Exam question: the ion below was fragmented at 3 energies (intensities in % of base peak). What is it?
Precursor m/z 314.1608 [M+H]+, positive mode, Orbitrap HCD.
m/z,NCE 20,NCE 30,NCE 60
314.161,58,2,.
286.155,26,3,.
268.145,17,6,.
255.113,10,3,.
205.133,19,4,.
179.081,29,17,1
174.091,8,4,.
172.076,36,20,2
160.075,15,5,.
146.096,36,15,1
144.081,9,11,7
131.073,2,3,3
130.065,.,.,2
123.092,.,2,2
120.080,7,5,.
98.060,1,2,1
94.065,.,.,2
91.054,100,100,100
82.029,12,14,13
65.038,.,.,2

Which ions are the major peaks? 205.133 C12H17N2O+, 172.076 C11H10NO+, 160.075 C10H10NO+, 146.096 C10H12N+, 144.081 C10H10N+, 91.054 C7H7+, 82.029 C4H4NO+. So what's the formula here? C16H19N5O2. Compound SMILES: Cn1cc(C(=O)NCC2CC(=O)N(Cc3ccccc3)C2)nn1.
